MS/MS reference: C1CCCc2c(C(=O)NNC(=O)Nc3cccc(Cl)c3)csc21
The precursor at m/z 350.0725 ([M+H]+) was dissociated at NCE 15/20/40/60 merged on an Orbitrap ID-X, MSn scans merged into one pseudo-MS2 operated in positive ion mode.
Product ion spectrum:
44.979:38 58.995:94 59.024:39[CH3N2O+] 70.995:54 77.038:104[C6H5+] 91.054:107 94.065:39[C6H8N+] 95.049:72 97.010:207[C5H5S+] 103.054:155 104.062:49 122.060:44[C7H8NO+] 128.026:40[C6H7ClN+] 135.026:59[C8H7S+] 137.042:175[C8H9S+] 139.057:278[C8H11S+] 165.037:999[C9H9OS+] 197.074:211[C9H13N2OS+] 223.054:114[C10H11N2O2S+]
